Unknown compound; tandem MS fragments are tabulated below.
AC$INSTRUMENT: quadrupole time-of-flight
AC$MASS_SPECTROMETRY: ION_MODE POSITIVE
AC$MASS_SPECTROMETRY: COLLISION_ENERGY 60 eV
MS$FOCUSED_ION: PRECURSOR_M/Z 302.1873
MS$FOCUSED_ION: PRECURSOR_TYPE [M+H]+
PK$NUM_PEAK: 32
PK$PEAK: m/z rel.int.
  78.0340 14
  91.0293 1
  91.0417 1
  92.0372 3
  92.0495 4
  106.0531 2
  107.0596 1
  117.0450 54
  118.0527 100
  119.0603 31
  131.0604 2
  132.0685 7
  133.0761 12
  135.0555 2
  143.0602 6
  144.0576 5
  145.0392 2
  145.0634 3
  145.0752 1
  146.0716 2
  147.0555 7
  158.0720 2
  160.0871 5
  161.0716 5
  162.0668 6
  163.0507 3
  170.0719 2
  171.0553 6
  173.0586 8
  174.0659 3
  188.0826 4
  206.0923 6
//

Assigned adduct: [M+H]+. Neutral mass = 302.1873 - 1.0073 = 301.1800 Da.
How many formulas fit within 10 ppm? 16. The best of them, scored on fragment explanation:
C10H23N9S +1.0 ppm, 58%
C17H23N3O2 +3.3 ppm, 99%
C10H20FN9O +8.4 ppm, 62%
C12H21F2N7 -8.7 ppm, 58%
Looks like C17H23N3O2 is the answer: fragments fit, +3.3 ppm, RDBE 8.
Sub-formulas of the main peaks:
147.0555 C8H7N2O+, loss of C9H17NO
119.0603 C7H7N2+, loss of C10H17NO2
118.0527 C7H6N2+, loss of C10H18NO2
117.0450 C7H5N2+, loss of C10H19NO2
78.0340 C5H4N+, loss of C12H20N2O2
Which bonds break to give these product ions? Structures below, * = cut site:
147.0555 *C(=O)c1ccc2nccn2c1
119.0603 *c1ccc2nccn2c1
118.0527 *c1ccc2nccn2c1
117.0450 *c1ccc2nccn2c1
Correct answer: n1ccn2cc(C(=O)NCCOC3CCCCCC3)ccc12 with formula C17H23N3O2
Similar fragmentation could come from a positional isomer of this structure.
